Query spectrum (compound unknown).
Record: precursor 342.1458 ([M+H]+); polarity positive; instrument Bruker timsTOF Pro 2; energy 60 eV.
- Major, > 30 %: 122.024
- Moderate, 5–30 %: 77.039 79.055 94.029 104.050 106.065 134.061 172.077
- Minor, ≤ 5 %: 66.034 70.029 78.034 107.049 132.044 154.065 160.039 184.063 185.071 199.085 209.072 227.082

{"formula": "C18H19N3O4", "smiles": "Cc1c(NC(=O)c2ccc(O)nc2)cccc1C(=O)N1CCOCC1", "name": "6-hydroxy-N-[2-methyl-3-(morpholine-4-carbonyl)phenyl]pyridine-3-carboxamide"}
